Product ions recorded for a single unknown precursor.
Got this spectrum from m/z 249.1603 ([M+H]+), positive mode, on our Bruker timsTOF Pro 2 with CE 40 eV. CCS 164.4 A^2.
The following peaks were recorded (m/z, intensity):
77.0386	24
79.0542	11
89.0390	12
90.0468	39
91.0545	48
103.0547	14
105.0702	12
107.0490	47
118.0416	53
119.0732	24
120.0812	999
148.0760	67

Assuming [M+H]+, subtracting the adduct gives 249.1603 - 1.0073 = 248.1530 Da for the neutral.
Only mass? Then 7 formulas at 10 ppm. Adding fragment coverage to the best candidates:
C7H20N8S -0.6 ppm, 1%
C14H20N2O2 +2.2 ppm, 100%
C12H25O3P -4.5 ppm, 0%
C7H17FN8O +8.4 ppm, 89%
Formula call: C14H20N2O2 | +2.2 ppm | RDBE 6
So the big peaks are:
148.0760 C9H10NO+, loss of C5H11NO
120.0812 C8H10N+, loss of C6H11NO2
118.0416 C8H6O+, loss of C6H15N2O
107.0490 C7H7O+, loss of C7H14N2O
91.0545 C7H7+, loss of C7H14N2O2; benzyl/tropylium
90.0468 C7H6+, loss of C7H15N2O2
Bond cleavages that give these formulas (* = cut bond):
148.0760 *Cc1ccc(C(=O)NC)cc1
120.0812 *c1ccc(CN(*)C)cc1
118.0416 *Cc1ccc(C(*)=O)cc1
107.0490 *C(=O)c1ccc(*)cc1
Conclusion: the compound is CNC(=O)c1ccc(CN(C)C(=O)C(C)C)cc1, formula C14H20N2O2.
